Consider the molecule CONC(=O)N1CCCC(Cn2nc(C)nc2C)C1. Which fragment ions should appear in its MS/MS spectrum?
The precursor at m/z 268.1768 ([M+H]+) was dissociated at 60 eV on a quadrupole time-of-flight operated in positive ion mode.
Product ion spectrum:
68.0492	19	C4H6N+
69.0450	24	C3H5N2+
77.0390	35	C6H5+
79.0543	59	C6H7+
81.0699	20	C6H9+
82.0652	83	C5H8N+
95.0602	15	C5H7N2+
96.0810	38	C6H10N+
98.0716	100	C4H8N3+
98.0967	23	C6H12N+
110.0711	31	C5H8N3+
136.0875	50	C7H10N3+
Ion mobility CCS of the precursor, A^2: 158.2
